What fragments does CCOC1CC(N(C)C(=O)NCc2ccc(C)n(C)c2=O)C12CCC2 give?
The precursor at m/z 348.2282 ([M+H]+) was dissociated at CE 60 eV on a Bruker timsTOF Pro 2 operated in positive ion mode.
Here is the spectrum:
136.077; 100.0 C8H10NO+ / 108.082; 27.1 C7H10N+ /
107.073; 4.8 C7H9N+ / 106.066; 6.1 C7H8N+ /
93.058; 3.6 C6H7N+ / 92.050; 2.8 C6H6N+ /
91.055; 3.7 C7H7+ / 77.039; 4.1 C6H5+
Ion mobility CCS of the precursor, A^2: 183.2
